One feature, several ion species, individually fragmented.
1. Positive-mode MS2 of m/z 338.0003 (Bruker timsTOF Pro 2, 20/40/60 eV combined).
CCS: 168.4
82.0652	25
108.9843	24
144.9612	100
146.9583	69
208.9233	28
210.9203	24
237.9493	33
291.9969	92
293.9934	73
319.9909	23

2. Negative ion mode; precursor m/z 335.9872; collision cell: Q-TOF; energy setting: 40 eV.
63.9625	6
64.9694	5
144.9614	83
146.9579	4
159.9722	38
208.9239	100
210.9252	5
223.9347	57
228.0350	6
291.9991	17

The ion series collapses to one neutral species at 336.9930 from 338.0003 as [M+H]+, 336.9945 from 335.9872 as [M-H]-.
1. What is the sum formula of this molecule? C12H13Cl2NO4S
2. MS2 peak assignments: from the [M-H]- precursor, 291.9991 C11H12Cl2NO2S-, 223.9347 C6H4Cl2NO2S-, 208.9239 C6H3Cl2O2S-, 144.9614 C6H3Cl2-, 63.9625 O2S-
3. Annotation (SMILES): O=S(=O)(c1cc(Cl)cc(Cl)c1)N1CCC(C(=O)O)CC1
